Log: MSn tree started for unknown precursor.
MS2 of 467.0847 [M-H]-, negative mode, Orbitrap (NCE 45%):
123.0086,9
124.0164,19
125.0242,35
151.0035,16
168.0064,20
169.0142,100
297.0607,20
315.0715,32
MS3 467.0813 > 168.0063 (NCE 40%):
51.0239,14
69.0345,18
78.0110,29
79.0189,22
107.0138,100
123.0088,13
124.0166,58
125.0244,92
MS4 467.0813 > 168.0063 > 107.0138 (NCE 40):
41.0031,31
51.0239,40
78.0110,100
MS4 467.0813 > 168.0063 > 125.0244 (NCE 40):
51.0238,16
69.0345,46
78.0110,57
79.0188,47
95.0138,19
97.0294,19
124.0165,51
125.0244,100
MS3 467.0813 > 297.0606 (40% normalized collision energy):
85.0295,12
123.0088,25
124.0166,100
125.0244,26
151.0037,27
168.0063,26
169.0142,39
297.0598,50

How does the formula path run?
C20H19O13- -(C13H15O8)-> C7H4O5- -(CHO3)-> C6H3O2-
C20H19O13- -(C7H6O5)-> C13H13O8-
1. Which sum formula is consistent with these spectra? C20H20O13
2. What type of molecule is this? Benzoic acids and derivatives
3. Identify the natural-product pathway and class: Shikimates and Phenylpropanoids / Phenolic acids (C6-C1) / Gallotannins
4. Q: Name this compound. Ginnalin a
5. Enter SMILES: O=C(OCC1OCC(OC(=O)c2cc(O)c(O)c(O)c2)C(O)C1O)c1cc(O)c(O)c(O)c1
